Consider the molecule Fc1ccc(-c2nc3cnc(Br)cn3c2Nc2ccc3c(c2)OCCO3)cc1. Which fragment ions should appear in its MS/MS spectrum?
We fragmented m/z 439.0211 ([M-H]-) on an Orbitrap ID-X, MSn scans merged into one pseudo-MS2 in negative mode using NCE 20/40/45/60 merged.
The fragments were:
78.9184|999 Br-
273.0580|23
275.0736|255
276.0576|43
302.0707|23
303.0685|694 C17H8FN4O-
304.0524|28
331.0629|102 C18H8FN4O2-
382.9943|73
409.0098|31 C19H11BrFN4O-
410.9891|208 C18H9BrFN4O2-
439.0212|461 C20H13BrFN4O2-
